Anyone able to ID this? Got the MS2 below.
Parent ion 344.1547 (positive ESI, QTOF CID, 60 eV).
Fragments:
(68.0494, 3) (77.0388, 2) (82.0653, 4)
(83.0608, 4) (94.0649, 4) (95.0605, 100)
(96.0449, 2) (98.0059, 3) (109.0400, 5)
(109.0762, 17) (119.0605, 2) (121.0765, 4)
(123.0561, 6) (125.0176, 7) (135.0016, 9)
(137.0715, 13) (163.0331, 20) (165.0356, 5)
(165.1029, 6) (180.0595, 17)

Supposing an [M+H]+ ion, M works out to 344.1547 - 1.0073 = 343.1474 Da.
Neutral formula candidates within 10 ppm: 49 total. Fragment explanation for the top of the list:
C14H22FN5O2S -1.2 ppm, 100%
C17H21N5OS +2.2 ppm, 100%
C14H25N5OS2 -7.7 ppm, 100%
No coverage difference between C17H21N5OS and C14H25N5OS2 was observed; formula = C17H21N5OS (+2.2 ppm, RDBE 10).
Taking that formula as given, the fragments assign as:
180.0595 C8H10N3S+, loss of C9H12N2O
165.1029 C9H13N2O+, loss of C8H9N3S
163.0331 C8H7N2S+, loss of C9H15N3O
137.0715 C7H9N2O+, loss of C10H13N3S
135.0016 C6H3N2S+, loss of C11H19N3O
123.0561 C6H7N2O+, loss of C11H15N3S
109.0762 C6H9N2+, loss of C11H13N3OS
109.0400 C5H5N2O+, loss of C12H17N3S
95.0605 C5H7N2+, loss of C12H15N3OS
The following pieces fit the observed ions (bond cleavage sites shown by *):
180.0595 *Nc1nc(CC)nc2sccc12
165.1029 *C1CCCOC1c1cnn(C)c1
163.0331 *c1nc(CC)nc2sccc12
137.0715 *CCOC(*)c1cnn(C)c1
Result: 2-ethyl-N-[(2R,3S)-2-(1-methyl-1H-pyrazol-4-yl)oxan-3-yl]thieno[2,3-d]pyrimidin-4-amine | C17H21N5OS | CCc1nc(NC2CCCOC2c2cnn(C)c2)c2ccsc2n1
